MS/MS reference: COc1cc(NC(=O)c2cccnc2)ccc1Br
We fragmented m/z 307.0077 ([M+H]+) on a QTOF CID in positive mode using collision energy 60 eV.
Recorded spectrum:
strong (>30%): 78.0346 79.0419 106.0291 184.0647 185.0698 156.0682
medium (5-30%): 80.0496 155.0621
